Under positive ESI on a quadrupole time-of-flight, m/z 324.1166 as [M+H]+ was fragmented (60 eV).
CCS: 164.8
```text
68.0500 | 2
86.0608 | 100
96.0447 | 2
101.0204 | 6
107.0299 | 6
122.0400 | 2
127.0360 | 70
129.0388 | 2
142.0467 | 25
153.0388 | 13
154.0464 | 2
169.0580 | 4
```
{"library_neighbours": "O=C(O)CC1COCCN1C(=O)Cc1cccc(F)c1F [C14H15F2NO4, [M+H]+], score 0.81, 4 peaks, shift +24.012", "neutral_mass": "323.1081", "formula": "C15H15F2N3O3", "smiles": "CC(=O)N1CCOC(c2nc(Cc3cc(F)cc(F)c3)no2)C1"}
